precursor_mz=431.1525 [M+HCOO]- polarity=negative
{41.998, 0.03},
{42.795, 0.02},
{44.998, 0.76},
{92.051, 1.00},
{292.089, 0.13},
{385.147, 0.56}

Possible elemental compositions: C23H19FN4O (0.0 ppm), C17H33Cl2O3P (-0.4 ppm), C20H28F2OS2 (-1.7 ppm), C13H25F2N4O5P (+3.2 ppm); 57 CHNOPSFCl formulas within 5 ppm. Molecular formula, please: C23H19FN4O. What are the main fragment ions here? 385.147 C23H18FN4O-, 292.089 C17H11FN3O-, 92.051 C6H6N-. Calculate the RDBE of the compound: 16. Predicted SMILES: O=C(Cc1cccnc1)NCc1cn(-c2ccccc2)nc1-c1ccc(F)cc1. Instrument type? Orbitrap ID-X, MSn scans merged into one pseudo-MS2. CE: NCE 15/20/40/60 merged.
